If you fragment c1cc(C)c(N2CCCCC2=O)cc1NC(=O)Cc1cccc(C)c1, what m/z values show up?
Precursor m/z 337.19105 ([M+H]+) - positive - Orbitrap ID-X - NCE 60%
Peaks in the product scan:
HIGH (> 30 %): 105.06944 [C8H9+] | MID (5–30 %): 106.06470 [C7H8N+] 205.13340 [C12H17N2O+] | LOW (≤ 5 %): 79.05377 [C6H7+] 82.06469 [C5H8N+] 100.07527 [C5H10NO+] 124.07526 161.10695 [C10H13N2+] 187.12273 [C12H15N2+]
